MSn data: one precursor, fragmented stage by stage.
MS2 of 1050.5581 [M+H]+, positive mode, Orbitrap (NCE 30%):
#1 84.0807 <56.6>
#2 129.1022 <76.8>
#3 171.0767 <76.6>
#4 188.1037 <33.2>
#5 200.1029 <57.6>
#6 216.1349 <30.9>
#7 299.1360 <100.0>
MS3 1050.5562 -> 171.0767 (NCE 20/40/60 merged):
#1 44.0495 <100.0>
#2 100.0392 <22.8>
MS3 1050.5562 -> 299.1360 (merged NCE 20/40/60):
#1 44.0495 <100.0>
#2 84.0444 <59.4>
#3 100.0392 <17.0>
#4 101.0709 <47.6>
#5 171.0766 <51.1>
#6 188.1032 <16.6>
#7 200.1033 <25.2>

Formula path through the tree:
C46H76N13O15+ -(C39H65N11O12)-> C7H11N2O3+
{"formula": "C46H75N13O15", "smiles": "C(=O)(NC(Cc1ccccc1)C(=O)NC(CO)C(=O)NC(CCCCN)C(=O)NC(C(=O)NC(C)C(=O)NC(C)C(=O)NC(CCCCN)C(=O)O)C(C)O)C(CCC(N)=O)NC(=O)C(C)NC(=O)CNC(C)=O"}
